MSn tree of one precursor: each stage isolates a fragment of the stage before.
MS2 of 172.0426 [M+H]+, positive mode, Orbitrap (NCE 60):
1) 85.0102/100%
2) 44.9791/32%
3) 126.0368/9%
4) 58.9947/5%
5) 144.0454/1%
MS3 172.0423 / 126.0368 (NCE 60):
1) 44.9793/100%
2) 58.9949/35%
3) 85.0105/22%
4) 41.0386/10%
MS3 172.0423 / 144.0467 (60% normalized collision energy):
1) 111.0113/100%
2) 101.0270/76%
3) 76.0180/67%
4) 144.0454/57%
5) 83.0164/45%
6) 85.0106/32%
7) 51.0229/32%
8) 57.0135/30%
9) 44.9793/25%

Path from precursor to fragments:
C7H10NO2S+, minus CH2O2 gives C6H8NS+
C7H10NO2S+, minus CO gives C6H10NOS+
Q: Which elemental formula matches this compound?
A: C7H9NO2S
Q: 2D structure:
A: Cc1nc(CC(=O)O)c(C)s1
